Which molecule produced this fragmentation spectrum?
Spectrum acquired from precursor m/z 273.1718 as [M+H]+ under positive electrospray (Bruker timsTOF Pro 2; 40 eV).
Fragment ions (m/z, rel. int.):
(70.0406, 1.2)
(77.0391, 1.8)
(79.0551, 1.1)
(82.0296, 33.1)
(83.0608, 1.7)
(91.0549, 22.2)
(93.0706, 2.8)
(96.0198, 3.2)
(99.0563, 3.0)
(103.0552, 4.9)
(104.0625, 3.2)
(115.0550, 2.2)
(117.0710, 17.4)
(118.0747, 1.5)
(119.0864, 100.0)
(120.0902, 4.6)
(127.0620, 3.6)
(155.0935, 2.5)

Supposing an [M+H]+ ion, M works out to 273.1718 - 1.0073 = 272.1645 Da.
Tolerance 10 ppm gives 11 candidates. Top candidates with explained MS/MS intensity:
C12H21FN4O2 -1.2 ppm, 88%
C15H20N4O +3.0 ppm, 97%
C13H25N2O2P -3.1 ppm, 83%
C8H17FN10 +8.7 ppm, 78%
C12H24N4OS -9.4 ppm, 85%
best_formula=C15H20N4O ppm_error=+3.0 rdbe=8
Peak-by-peak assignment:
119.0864 C9H11+, loss of C6H10N4O
117.0710 C9H9+, loss of C6H12N4O
103.0552 C8H7+, loss of C7H14N4O
91.0549 C7H7+, loss of C8H14N4O; benzyl/tropylium
82.0296 C4H4NO+, loss of C11H17N3
Parts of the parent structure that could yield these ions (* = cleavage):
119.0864 *C(C)c1ccc(C)cc1
117.0710 *C(C)c1ccc(C)cc1
91.0549 *c1ccc(C)cc1
82.0296 *C(=O)N(C)C(*)C
Formula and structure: C15H20N4O; CCn1nncc1C(=O)N(C)C(C)c1ccc(C)cc1
